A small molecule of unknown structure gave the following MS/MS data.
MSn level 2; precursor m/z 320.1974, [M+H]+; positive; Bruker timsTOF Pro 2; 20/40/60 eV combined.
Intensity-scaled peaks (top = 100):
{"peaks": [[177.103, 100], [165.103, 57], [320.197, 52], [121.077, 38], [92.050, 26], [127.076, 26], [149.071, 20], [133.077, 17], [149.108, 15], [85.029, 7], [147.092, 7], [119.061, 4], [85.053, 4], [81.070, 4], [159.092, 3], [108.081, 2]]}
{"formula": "C17H25N3O3", "smiles": "O=C(CCC1CCCO1)NCc1cccnc1N1CCOCC1"}
